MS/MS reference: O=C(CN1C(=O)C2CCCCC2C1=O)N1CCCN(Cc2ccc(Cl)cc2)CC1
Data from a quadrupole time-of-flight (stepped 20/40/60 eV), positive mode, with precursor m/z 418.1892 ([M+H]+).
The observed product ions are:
* 89.0398:3 = C7H5+
* 125.0159:82 = C7H6Cl+
* 166.0873:6 = C9H12NO2+
* 237.1247:3
* 292.1668:4
* 418.1914:100 = C22H29ClN3O3+
Collision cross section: 197.3
